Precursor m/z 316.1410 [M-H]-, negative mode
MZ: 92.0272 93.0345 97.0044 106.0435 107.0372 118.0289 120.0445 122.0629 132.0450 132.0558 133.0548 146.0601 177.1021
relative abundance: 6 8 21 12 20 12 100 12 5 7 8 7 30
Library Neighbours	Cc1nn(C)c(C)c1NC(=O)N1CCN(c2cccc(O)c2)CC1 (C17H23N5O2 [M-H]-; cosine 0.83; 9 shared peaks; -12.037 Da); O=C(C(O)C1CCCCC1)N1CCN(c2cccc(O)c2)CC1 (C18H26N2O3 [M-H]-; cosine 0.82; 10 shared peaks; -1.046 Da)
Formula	C15H19N5O3
Groups	phenol; aniline nitrogen; urea; benzene ring; piperazine
Name	4-(3-hydroxyphenyl)-N-[(3-methyl-1,2,4-oxadiazol-5-yl)methyl]piperazine-1-carboxamide
Smiles	Cc1noc(CNC(=O)N2CCN(c3cccc(O)c3)CC2)n1
Instrument	Bruker timsTOF Pro 2
Collision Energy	60 eV
Ccs	184.3
